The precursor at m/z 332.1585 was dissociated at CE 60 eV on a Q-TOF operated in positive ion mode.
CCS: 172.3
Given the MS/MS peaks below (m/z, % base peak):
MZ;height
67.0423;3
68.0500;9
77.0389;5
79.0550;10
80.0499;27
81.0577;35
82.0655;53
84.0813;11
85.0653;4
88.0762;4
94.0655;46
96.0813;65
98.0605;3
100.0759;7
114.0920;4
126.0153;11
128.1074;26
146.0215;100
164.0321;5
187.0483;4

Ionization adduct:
[M+H]+
State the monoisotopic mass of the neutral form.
331.1508
Neutral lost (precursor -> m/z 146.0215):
C9H18N2O2
Empirical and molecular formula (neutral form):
C15H20F3N3O2
Determine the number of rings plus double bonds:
6
Functional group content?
amide; methoxy; tertiary amine; pyridine; pyrrolidine; trifluoromethyl
Report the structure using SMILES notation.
COC1CC(CN(C)C(=O)c2ccc(C(F)(F)F)cn2)N(C)C1
Best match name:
N-{[(2S,4S)-4-methoxy-1-methylpyrrolidin-2-yl]methyl}-N-methyl-5-(trifluoromethyl)pyridine-2-carboxamide
